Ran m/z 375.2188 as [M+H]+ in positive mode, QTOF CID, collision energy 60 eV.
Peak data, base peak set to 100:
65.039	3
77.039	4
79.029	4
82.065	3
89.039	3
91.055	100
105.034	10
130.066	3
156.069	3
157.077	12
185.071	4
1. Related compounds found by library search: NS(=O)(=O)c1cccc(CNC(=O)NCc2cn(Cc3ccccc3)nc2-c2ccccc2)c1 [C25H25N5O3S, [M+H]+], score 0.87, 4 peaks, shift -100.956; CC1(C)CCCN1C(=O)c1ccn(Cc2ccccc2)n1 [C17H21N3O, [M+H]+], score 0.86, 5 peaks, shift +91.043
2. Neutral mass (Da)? 374.2107
3. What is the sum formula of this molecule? C23H26N4O
4. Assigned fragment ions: 185.071 C11H9N2O+, 157.077 C10H9N2+, 130.066 C9H8N+, 105.034 C7H5O+, 91.055 C7H7+, 79.029 C4H3N2+, 77.039 C6H5+
5. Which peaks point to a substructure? 105.034 = benzoyl; 91.055 = benzyl/tropylium; 77.039 = phenyl
6. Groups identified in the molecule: amide, tertiary amine, benzene ring, piperidine, pyrazole
7. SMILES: O=C(NC1CCN(Cc2ccccc2)CC1)c1ccc(Cn2cccn2)cc1
